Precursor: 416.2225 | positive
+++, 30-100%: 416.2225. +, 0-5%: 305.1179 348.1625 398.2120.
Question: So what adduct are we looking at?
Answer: [M+H]+
Question: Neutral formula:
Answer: C20H29N7OS
Question: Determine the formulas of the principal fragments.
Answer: 305.1179 C13H17N6OS+
Question: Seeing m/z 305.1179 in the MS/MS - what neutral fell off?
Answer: C7H13N
Question: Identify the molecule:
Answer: 4-[6-(4-CYCLOPENTYLPIPERAZINE-1-CARBONYL)-2-METHYL-2H-PYRAZOLO[3,4-D]PYRIMIDIN-4-YL]THIOMORPHOLINE
Question: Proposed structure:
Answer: c12nc(C(=O)N3CCN(C4CCCC4)CC3)nc(N3CCSCC3)c1cn(C)n2
Question: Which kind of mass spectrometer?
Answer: Orbitrap ID-X
Question: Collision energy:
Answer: 20% (normalized)
